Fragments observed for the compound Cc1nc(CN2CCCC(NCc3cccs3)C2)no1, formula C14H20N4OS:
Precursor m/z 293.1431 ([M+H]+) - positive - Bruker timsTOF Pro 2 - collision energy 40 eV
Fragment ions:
30-100% at m/z 138.1030 [C7H12N3+] 97.0111 [C5H5S+] 96.0812 [C6H10N+].
5-30% at m/z 180.1137 [C9H14N3O+] 111.0921 [C6H11N2+] 109.0765 [C6H9N2+] 94.0656 [C6H8N+] 84.0812 [C5H10N+].
0-5% at m/z 139.0871 [C7H11N2O+] 121.0769 98.0970 [C6H12N+] 82.0656 [C5H8N+] 81.0572 [C5H7N+] 70.0654 [C4H8N+] 68.0498 [C4H6N+].
